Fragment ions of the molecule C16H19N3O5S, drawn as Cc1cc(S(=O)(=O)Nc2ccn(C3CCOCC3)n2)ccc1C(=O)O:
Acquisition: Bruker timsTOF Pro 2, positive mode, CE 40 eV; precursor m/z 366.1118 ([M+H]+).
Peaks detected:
	294.054 -> 100 (C12H12N3O4S+)
	282.054 -> 97 (C11H12N3O4S+)
	264.043 -> 21 (C11H10N3O3S+)
	230.090 -> 30
	200.080 -> 42
	183.012 -> 24 (C8H7O3S+)
	172.089 -> 43 (C7H14N3S+)
	172.085 -> 30
	167.105 -> 24
	95.049 -> 32 (C6H7O+)
	94.042 -> 21 (C4H4N3+)
	83.049 -> 33 (C5H7O+)
Collision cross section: 185.8
